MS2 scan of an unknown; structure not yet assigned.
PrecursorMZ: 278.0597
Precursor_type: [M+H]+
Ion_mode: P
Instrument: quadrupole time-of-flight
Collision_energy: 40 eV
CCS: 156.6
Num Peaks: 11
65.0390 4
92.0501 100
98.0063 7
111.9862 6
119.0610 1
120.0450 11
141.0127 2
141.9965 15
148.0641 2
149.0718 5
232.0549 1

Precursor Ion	C12H12N3O3S+
Fragments	149.0718 C8H9N2O+, 141.9965 C5H4NO2S+, 120.0450 C7H6NO+, 111.9862 C4H2NOS+, 98.0063 C4H4NS+, 92.0501 C6H6N+
Formula	C12H11N3O3S
Rdbe	9
Groups	carboxylic acid; amide; pyridine; thiazole
Smiles	Cc1cccc(C(=O)NCc2nc(C(=O)O)cs2)n1
